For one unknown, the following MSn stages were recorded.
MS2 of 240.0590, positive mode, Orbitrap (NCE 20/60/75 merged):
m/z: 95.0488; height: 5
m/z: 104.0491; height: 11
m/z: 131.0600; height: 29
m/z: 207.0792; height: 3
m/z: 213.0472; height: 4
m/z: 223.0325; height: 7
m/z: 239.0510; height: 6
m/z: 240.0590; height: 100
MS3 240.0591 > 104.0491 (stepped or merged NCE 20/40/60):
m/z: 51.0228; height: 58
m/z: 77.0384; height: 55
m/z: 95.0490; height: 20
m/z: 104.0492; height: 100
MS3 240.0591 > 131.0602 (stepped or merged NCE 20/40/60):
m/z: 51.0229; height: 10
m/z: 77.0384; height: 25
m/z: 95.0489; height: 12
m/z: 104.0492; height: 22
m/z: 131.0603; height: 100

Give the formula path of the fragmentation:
C13H10N3S+ -(C5H3NS)-> C8H7N2+
{"adduct": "[M+H-H2O]+", "formula": "C13H11N3OS", "smiles": "ON=C(Cc1nc2ccccc2[nH]1)c1cccs1", "name": "(1Z)-2-(1H-benzimidazol-2-yl)-1-thien-2-ylethanone oxime"}
